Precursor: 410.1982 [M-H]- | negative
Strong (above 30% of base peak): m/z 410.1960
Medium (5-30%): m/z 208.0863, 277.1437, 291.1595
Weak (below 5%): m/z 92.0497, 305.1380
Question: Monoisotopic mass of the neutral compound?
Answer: 411.2059
Question: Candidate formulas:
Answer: C17H26F5N5O (-0.7 ppm), C25H25N5O (-1.1 ppm), C20H25F4N5 (+2.1 ppm); 34 CHNOPSFCl formulas within 5 ppm
Question: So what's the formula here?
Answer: C25H25N5O
Question: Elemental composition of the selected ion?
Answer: C25H24N5O-
Question: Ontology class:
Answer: Pyrroles / Substituted pyrroles
Question: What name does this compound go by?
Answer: N-PHENYL-2-[7-PHENYL-4-(PIPERIDIN-1-YL)-5H-PYRROLO[3,2-D]PYRIMIDIN-5-YL]ACETAMIDE
Question: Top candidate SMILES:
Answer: O=C(Cn1cc(-c2ccccc2)c2ncnc(N3CCCCC3)c21)Nc1ccccc1
Question: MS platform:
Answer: Orbitrap ID-X
Question: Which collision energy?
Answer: NCE 20
